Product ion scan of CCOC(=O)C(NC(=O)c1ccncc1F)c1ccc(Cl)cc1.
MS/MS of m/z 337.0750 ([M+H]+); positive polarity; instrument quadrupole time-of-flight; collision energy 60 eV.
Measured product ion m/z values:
Major (> 30 %): 97.033 [C5H4FN+] 98.041 [C5H5FN+] 166.006 221.041
Moderate (5–30 %): 77.039 78.035 111.000 113.016 125.016 138.011 138.995 167.074 185.065 186.072 201.035 202.042
Collision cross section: 186.5
